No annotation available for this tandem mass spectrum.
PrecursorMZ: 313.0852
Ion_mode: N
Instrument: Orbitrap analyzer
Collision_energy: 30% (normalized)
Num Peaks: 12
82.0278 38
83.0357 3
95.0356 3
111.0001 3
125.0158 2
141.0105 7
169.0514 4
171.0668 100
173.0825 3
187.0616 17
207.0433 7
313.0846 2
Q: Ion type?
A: [M-H]-
Q: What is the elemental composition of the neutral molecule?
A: C16H15ClN4O
Q: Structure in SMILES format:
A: Clc1cccc(COc2ccccc2CNc2ncn[nH]2)c1
